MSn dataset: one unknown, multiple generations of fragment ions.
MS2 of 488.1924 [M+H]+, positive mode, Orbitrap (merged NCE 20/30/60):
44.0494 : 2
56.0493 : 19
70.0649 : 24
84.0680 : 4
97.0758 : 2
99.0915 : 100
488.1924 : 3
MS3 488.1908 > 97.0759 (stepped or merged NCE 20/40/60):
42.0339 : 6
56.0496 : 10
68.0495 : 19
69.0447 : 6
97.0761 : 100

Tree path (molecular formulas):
C24H25F3N5O3+ -(C19H16F3N3O3)-> C5H9N2+
Question: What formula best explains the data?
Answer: C24H24F3N5O3
Question: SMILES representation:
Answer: FC(F)(F)Oc1ccc(CN2Cc3cc(-c4nc(CN5CCNCC5)no4)cc(C)c3C2=O)cc1
